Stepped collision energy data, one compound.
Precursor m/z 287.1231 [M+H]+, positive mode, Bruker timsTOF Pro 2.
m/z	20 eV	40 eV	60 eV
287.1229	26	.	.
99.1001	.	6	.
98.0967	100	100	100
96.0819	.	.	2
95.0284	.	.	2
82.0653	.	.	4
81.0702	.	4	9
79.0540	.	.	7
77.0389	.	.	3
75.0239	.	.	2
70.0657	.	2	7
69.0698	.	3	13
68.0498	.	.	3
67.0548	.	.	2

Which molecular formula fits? C13H19FN2O2S
Can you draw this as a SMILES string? CN(C1CCCNCC1)S(=O)(=O)c1cccc(F)c1
